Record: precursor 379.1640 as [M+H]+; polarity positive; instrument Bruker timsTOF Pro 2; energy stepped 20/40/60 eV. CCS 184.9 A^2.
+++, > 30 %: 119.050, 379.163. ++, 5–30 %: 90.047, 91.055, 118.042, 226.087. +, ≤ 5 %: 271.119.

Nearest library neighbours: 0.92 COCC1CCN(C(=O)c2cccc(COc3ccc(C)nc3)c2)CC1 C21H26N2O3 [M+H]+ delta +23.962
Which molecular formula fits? C20H21F3N2O2
Top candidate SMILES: Cc1ccc(OCc2cccc(C(=O)N3CCC(C(F)(F)F)CC3)c2)cn1
